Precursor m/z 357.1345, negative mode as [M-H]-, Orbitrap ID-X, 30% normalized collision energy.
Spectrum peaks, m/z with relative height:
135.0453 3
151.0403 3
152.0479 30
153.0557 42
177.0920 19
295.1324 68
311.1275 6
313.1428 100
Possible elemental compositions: C11H24FN4O6P (+0.1 ppm), C20H22O6 (+0.4 ppm), C12H24ClFN4O5 (-0.4 ppm), C13H22N6O4S (-1.5 ppm), C21H23FO2S (+4.2 ppm); 41 CHNOPSFCl formulas within 5 ppm. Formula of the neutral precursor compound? C20H22O6. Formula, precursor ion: C20H21O6-. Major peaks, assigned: 177.0920 C11H13O2-, 153.0557 C8H9O3-, 152.0479 C8H8O3-. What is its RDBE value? 10. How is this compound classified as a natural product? Polyketides > Diphenyl ethers (DPEs) > Fungal DPEs. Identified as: 2-Hydroxy-6-[2-hydroxy-6-(hydroxymethyl)-4-methyl-phenoxy]-3-(3-methylbut-2-enyl)benzoic acid. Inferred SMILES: CC(C)=CCc1ccc(Oc2c(O)cc(C)cc2CO)c(C(=O)O)c1O. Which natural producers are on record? Trichoderma harzianum, Talaromyces pinophilus.
